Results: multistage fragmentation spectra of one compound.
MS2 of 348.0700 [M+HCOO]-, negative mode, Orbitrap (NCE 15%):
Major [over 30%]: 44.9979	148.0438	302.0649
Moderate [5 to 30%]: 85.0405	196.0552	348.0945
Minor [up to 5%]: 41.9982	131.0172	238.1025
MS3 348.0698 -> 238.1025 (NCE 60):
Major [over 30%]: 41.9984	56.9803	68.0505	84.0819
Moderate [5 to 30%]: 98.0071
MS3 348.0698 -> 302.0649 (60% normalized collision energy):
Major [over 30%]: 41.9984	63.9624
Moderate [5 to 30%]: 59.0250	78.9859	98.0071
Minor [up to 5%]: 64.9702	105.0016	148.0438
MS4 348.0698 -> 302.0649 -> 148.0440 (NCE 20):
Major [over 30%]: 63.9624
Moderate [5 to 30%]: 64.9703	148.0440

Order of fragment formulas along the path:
C12H18N3O5S2- -(CH2O4S)-> C11H16N3OS-
C12H18N3O5S2- -(CH2O2)-> C11H16N3O3S2- -(C6H6N2OS)-> C5H10NO2S-
FORMULA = C11H17N3O3S2
SMILES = CC1CS(=O)(=O)CCN1C(=O)NCCc1nccs1
NAME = 3-methyl-1,1-dioxo-N-[2-(1,3-thiazol-2-yl)ethyl]-1lambda6-thiomorpholine-4-carboxamide
